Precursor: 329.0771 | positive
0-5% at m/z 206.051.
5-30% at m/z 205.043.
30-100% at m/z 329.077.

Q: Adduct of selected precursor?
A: [M+H]+
Q: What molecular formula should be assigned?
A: C17H16N2OS2
Q: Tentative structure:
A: Cc1ccc(SCC(=O)Nc2ccc3nc(C)sc3c2)cc1
Q: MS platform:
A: Orbitrap ID-X
Q: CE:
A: 20% (normalized)
